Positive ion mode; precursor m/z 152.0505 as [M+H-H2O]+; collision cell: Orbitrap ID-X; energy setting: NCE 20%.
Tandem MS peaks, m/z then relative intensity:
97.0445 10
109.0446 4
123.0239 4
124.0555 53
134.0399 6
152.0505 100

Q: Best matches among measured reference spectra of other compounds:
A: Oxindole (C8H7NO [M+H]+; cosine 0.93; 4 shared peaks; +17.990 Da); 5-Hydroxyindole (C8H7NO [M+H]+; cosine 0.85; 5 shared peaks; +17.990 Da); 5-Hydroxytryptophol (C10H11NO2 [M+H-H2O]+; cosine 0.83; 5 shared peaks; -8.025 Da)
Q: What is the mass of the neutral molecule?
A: 169.0539
Q: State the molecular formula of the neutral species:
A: C8H8FNO2
Q: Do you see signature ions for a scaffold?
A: 109.0446 = fluorobenzyl
Q: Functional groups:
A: carboxylic acid; aniline nitrogen; benzene ring; aryl fluoride
Q: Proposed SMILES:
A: CNc1ccc(F)cc1C(=O)O
